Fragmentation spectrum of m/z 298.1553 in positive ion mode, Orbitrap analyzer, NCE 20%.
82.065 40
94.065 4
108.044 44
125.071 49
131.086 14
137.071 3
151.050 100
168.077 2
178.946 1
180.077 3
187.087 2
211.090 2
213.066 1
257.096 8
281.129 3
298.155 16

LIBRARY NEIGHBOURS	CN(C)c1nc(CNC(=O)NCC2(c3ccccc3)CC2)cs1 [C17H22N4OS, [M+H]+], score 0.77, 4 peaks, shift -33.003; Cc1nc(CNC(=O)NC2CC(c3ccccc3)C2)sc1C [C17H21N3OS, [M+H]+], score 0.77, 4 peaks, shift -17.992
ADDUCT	[M+H]+
FORMULA	C17H19N3O2
FRAGMENTS	281.129 C17H17N2O2+; 180.077 C8H10N3O2+; 151.050 C7H7N2O2+; 131.086 C10H11+; 125.071 C6H9N2O+; 108.044 C6H6NO+; 94.065 C6H8N+; 82.065 C5H8N+
RDBE	10
SMILES	C(NC(=O)c1cc(C(N)=O)cn1C)C1CC1c1ccccc1
